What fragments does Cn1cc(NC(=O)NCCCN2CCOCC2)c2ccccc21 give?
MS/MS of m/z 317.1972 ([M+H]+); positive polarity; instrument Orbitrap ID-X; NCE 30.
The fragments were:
M/Z	I(rel)
112.112	7
128.107	2
145.133	10
147.091	53
171.113	100
173.071	5
230.129	44
317.197	29
